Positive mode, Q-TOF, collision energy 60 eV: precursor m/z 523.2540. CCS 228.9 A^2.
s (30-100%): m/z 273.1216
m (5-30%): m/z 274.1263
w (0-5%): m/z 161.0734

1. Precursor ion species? [2M+Na]+
2. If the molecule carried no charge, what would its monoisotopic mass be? 250.1317
3. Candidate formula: C13H18N2O3
4. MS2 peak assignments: 273.1216 C13H18N2NaO3+
5. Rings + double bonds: 6
6. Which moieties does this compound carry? amide; methoxy; pyridine
7. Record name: N-(3-methoxypyridin-2-yl)-N-methyloxane-2-carboxamide
8. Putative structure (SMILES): COc1cccnc1N(C)C(=O)C1CCCCO1
